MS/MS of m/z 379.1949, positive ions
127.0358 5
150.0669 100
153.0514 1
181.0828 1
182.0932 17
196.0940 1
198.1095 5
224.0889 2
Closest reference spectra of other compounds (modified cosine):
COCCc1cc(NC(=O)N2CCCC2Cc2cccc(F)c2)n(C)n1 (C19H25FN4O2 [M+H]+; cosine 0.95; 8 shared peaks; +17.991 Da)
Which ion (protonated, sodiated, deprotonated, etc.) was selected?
[M+H]+
Formulas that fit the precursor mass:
C13H30Cl2F2N6 (-0.2 ppm), C14H30N6O2S2 (+1.2 ppm), C19H24F2N4O2 (+2.4 ppm), C15H30ClF3N2O3 (-5.5 ppm); 72 CHNOPSFCl formulas within 10 ppm
Which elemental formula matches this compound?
C19H24F2N4O2
Identify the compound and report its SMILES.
c1(F)ccc(F)c(C2CCCN(C(=O)Nc3cc(CCOC)nn3C)C2)c1
Which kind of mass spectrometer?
Bruker timsTOF Pro 2
Collision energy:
40 eV
CCS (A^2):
192.6
